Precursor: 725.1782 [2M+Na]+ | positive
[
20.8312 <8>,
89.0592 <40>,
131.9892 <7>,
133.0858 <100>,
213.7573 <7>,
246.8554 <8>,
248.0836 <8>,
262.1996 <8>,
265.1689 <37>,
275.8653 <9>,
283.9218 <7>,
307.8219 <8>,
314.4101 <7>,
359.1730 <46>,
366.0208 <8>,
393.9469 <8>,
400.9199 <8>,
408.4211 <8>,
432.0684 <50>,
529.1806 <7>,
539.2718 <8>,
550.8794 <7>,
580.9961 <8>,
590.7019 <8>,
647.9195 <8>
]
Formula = C15H12F3N5O2
Precursor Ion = C30H24F6N10NaO4+
Groups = amide; benzene ring; pyridine; trifluoromethyl
Smiles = Cn1nnc2c(C(=O)NCc3ccc(OC(F)(F)F)cc3)ccnc21
Name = 3-methyl-N-{[4-(trifluoromethoxy)phenyl]methyl}-3H-[1,2,3]triazolo[4,5-b]pyridine-7-carboxamide
Instrument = Bruker timsTOF Pro 2
Collision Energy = stepped 20/40/60 eV
Ccs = 267.5
